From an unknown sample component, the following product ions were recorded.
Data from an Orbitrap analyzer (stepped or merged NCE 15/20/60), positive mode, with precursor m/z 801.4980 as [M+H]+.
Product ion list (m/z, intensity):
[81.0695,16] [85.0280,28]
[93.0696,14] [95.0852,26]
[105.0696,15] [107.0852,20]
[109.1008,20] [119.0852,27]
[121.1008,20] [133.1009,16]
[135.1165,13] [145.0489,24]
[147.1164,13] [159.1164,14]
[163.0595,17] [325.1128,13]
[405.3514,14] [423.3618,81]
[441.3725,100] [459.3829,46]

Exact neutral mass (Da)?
800.4922
Which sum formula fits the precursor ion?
C42H73O14+
Exercise: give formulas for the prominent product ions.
459.3829 C30H51O3+; 441.3725 C30H49O2+; 423.3618 C30H47O+; 145.0489 C6H9O4+; 121.1008 C9H13+; 119.0852 C9H11+; 95.0852 C7H11+; 85.0280 C4H5O2+
What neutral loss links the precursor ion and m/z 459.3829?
C12H22O11
Molecular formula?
C42H72O14
Equivalents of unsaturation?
7
Molecule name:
Mogroside II-A2
SMILES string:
CC(CCC(O)C(C)(C)O)C1CCC2(C)C3CC=C4C(CCC(OC5OC(COC6OC(CO)C(O)C(O)C6O)C(O)C(O)C5O)C4(C)C)C3(C)C(O)CC12C
